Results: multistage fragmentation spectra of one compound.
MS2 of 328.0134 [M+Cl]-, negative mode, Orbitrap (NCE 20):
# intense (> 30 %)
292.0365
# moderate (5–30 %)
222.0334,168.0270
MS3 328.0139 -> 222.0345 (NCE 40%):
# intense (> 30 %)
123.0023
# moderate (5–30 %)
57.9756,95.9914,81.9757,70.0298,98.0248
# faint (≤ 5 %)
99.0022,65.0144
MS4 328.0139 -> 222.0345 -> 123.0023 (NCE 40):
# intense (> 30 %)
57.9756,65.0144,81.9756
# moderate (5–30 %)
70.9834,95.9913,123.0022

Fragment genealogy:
C10H10ClF3N3O2S- -(CH2ClF3)-> C9H8N3O2S- -(C4H5NO2)-> C5H3N2S-
1. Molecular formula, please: C10H10F3N3O2S
2. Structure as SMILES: c1ncc2scc(C(=O)NCC(C)(O)C(F)(F)F)n12
